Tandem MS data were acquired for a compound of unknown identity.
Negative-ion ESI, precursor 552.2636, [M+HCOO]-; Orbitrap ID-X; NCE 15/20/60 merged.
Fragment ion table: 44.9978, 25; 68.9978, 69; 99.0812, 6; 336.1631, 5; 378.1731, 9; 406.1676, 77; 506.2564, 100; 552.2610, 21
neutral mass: 507.2655
fragments: 506.2564 C27H40NO6S-
neutral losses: CH2O2 (formic acid from the adduct) to 506.2564
formula: C27H41NO6S
rdbe: 8
groups: lactone, ketone, alcohol, thiazole, epoxide
smiles: CC(=Cc1csc(C)n1)C1CC2OC2(C)CCCC(C)C(O)C(C)C(=O)C(C)(C)C(O)CC(=O)O1
name: Epothilone B
reported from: Sorangium cellulosum, Myxococcus xanthus
